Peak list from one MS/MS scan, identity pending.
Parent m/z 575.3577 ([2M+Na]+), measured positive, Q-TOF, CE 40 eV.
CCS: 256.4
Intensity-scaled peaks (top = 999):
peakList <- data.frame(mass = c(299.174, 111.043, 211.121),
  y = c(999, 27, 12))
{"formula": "C16H24N2O2", "smiles": "C(OCC)C(=O)Nc1ccccc1N(C)C1CCCC1"}
